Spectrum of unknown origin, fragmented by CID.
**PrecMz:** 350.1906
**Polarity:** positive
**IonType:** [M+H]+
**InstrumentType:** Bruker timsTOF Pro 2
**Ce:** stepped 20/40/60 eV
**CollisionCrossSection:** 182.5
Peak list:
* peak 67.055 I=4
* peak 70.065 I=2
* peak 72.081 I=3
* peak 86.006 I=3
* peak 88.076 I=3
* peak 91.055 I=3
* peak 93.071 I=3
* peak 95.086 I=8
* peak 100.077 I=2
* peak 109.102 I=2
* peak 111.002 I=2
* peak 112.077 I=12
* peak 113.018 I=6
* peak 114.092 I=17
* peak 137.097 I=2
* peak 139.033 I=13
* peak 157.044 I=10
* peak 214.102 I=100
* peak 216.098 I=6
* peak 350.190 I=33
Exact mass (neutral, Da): 349.1824
Precursor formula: C18H28N3O2S+
Dominant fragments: 214.102 C9H16N3OS+, 157.044 C6H9N2OS+, 139.033 C6H7N2S+, 114.092 C6H12NO+, 112.077 C6H10NO+
Peak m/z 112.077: C6H10NO+
Precursor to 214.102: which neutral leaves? C9H12O
Determine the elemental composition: C18H27N3O2S
Sum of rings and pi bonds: 7
Which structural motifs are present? amide; tertiary amine; morpholine; thiazole
Deduced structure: CN1CCOC(CN(C(=O)CC(C2CC2)C2CC2)c2nccs2)C1
What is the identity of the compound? 3,3-dicyclopropyl-N-[(4-methylmorpholin-2-yl)methyl]-N-(1,3-thiazol-2-yl)propanamide
